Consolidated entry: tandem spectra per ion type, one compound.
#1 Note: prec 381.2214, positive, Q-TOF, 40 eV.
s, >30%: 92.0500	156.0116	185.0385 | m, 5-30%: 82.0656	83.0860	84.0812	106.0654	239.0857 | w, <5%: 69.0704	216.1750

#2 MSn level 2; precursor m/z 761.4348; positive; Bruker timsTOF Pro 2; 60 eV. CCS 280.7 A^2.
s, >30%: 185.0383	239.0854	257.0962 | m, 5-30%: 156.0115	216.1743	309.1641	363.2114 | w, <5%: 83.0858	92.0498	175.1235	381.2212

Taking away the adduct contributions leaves 380.2141 from 381.2214 as [M+H]+; 380.2138 from 761.4348 as [2M+H]+.
FORMULA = C20H32N2O3S
FRAGMENTS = from the [2M+H]+ precursor, 216.1743 C15H22N+, 156.0115 C6H6NO2S+, 92.0498 C6H6N+, 83.0858 C6H11+
SMILES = CC(C)C1CCCC(Nc2cccc(S(=O)(=O)N3CCC(O)CC3)c2)C1
